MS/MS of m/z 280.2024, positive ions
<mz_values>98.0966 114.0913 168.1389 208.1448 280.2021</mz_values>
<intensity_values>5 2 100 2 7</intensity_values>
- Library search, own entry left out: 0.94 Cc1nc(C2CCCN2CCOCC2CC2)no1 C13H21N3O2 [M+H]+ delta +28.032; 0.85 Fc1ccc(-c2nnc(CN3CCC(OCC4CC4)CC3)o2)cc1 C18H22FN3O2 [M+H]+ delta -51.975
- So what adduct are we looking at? [M+H]+
- What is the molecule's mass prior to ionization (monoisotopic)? 279.1947
- So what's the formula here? C15H25N3O2
- Best-matching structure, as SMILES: c1(C2CCCN2CCOCC2CC2)noc(C(C)C)n1
- Which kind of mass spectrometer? Bruker timsTOF Pro 2
- Energy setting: 20 eV
- CCS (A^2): 167.8
